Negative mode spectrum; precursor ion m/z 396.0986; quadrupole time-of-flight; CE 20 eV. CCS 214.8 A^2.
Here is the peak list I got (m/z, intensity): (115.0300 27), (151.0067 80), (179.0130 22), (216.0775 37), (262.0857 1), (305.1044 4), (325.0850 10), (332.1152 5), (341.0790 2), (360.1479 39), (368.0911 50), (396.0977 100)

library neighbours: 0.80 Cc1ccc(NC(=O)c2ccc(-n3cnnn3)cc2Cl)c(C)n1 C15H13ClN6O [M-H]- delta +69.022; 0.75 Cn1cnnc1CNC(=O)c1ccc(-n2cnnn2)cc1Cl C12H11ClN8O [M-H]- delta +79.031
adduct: [M-H]-
formula: C18H16ClN7O2
fragments: 368.0911 C18H15ClN5O2-; 216.0775 C11H10N3O2-; 179.0130 C7H4ClN4-
neutral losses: N2 (nitrogen) to 368.0911
groups: amide; urea; benzene ring; aryl chloride
smiles: Cc1c(NC(=O)c2ccc(-n3cnnn3)cc2Cl)cccc1N1CCNC1=O
